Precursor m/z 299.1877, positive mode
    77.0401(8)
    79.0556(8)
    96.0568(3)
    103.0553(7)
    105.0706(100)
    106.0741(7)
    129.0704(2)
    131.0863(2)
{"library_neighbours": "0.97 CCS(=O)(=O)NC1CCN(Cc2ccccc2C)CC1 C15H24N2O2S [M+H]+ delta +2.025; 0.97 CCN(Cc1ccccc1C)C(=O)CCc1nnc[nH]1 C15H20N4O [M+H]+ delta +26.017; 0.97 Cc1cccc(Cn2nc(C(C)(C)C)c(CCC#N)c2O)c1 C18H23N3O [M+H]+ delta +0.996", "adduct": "[M+H]+", "formula": "C17H22N4O", "fragments": "105.0706 C8H9+; 103.0553 C8H7+; 79.0556 C6H7+; 77.0401 C6H5+", "diagnostic_ions": "77.0401 = phenyl", "groups": "amide; benzene ring", "smiles": "C(C)(NC(=O)C1(c2cccc(C)c2)CCCC1)c1nc[nH]n1", "name": "1-(3-methylphenyl)-N-[1-(1H-1,2,4-triazol-3-yl)ethyl]cyclopentane-1-carboxamide", "instrument": "Bruker timsTOF Pro 2", "collision_energy": "60 eV", "ccs": "175.1"}
